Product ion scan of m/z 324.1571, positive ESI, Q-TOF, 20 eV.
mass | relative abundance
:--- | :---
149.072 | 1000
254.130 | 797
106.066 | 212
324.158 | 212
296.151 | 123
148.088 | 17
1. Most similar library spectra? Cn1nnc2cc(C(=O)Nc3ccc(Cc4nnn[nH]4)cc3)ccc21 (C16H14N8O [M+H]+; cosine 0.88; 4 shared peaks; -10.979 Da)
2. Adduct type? [M+H]+
3. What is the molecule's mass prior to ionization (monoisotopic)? 323.1495
4. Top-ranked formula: C16H17N7O
5. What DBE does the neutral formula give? 12
6. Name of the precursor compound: N-{4-[(1H-1,2,3,4-tetrazol-5-yl)methyl]phenyl}-4,5,6,7-tetrahydro-2H-indazole-3-carboxamide
7. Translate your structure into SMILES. O=C(Nc1ccc(Cc2nnn[nH]2)cc1)c1[nH]nc2c1CCCC2
